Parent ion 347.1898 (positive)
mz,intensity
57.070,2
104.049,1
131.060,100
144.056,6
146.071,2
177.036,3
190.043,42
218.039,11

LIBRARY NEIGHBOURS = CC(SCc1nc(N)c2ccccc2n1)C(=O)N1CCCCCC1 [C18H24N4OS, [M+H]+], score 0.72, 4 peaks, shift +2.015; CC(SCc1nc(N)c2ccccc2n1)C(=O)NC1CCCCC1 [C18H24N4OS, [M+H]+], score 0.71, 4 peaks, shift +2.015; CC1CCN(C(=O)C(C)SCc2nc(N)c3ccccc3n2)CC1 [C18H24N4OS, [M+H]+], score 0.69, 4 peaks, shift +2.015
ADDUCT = [M+H]+
CANDIDATE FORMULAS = C18H26N4OS (-0.6 ppm), C13H26F4N4S (+3.2 ppm), C19H27N2O2P (+4.4 ppm); 19 CHNOPSFCl formulas within 5 ppm
FORMULA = C18H26N4OS
DIAGNOSTIC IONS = 57.070 = butyl cation
GROUPS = amide; thioether; benzene ring; pyrimidine
SMILES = CCCCNc1nc(SCC(=O)NC(C)CC)nc2ccccc12
INSTRUMENT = Orbitrap ID-X
COLLISION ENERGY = 60% (normalized)
